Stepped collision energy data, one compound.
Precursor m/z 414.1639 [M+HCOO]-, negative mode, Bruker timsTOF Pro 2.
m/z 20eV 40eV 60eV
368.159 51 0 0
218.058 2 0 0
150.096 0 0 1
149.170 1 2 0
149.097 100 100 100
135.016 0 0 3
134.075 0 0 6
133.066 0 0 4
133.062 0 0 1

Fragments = 368.159 C18H21F3N3O2-; 149.097 C10H13O-
Formula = C18H22F3N3O2
Smiles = CC(C)(C)c1ccc(OCCNC(=O)Cn2ccc(C(F)(F)F)n2)cc1
